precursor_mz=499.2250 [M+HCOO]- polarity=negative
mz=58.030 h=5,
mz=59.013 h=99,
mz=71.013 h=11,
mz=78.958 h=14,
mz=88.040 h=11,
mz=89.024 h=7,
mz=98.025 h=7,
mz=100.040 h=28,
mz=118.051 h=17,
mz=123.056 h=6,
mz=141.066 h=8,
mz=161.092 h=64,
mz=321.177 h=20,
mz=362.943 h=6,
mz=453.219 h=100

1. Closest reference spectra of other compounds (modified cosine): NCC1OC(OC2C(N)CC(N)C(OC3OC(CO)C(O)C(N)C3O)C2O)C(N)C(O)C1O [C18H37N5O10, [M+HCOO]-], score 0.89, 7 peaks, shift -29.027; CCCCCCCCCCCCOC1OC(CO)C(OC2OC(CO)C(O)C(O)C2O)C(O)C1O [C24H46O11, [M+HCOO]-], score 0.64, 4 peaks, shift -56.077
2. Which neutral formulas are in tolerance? C19H36F5O4P (-0.7 ppm), C22H36ClN4O2P (+0.8 ppm), C17H34N4O10 (-1.5 ppm); 73 CHNOPSFCl formulas within 5 ppm
3. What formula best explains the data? C17H34N4O10
4. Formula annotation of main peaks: 453.219 C17H33N4O10-, 321.177 C12H25N4O6-, 161.092 C6H13N2O3-, 118.051 C4H8NO3-, 100.040 C4H6NO2-, 88.040 C3H6NO2-, 71.013 C3H3O2-, 59.013 C2H3O2-
5. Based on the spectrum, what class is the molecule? Carbohydrates and carbohydrate conjugates
6. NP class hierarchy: Carbohydrates > Polyols
7. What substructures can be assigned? alcohol, primary amine, glycoside
8. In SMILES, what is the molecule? C1(O)C(N)C(OC2C(N)CC(N)C(O)C2OC2OC(CO)C(O)C2O)OC(CN)C1O
9. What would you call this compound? ribostamycin
10. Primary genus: Streptomyces
11. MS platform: Orbitrap ID-X, MSn scans merged into one pseudo-MS2
12. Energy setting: stepped or merged NCE 15/20/40/60
